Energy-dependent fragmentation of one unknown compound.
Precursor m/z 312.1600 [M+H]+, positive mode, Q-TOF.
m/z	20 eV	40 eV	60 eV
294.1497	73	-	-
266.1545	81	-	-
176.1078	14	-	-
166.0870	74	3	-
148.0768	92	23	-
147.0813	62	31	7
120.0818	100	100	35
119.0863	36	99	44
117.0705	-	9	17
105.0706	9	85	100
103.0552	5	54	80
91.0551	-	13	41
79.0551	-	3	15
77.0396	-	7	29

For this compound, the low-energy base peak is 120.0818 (C8H10N+) and the high-energy base peak is 105.0706 (C8H9+).
1. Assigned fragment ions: 294.1497 C19H20NO2+, 266.1545 C18H20NO+, 176.1078 C11H14NO+, 166.0870 C9H12NO2+, 148.0768 C9H10NO+, 147.0813 C10H11O+, 120.0818 C8H10N+, 119.0863 C9H11+
2. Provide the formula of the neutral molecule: C19H21NO3
3. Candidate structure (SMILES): Cc1ccccc1CCC(=O)NCC(C(=O)O)c1ccccc1
